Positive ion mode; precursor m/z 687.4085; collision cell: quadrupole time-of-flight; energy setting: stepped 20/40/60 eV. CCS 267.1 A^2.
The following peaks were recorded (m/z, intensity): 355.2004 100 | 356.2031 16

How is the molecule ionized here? [2M+Na]+
Which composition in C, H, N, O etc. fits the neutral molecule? C19H28N2O3
What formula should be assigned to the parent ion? C38H56N4NaO6+
Which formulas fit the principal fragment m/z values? 355.2004 C19H28N2NaO3+
